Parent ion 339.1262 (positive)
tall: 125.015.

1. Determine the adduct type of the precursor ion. [M+H]+
2. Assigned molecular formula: C20H19ClN2O
3. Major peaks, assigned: 125.015 C7H6Cl+
4. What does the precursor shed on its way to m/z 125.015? C13H14N2O
5. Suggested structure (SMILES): Clc1ccccc1COc1ccc(CNCc2ccccn2)cc1
6. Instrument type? Orbitrap ID-X
7. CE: NCE 60
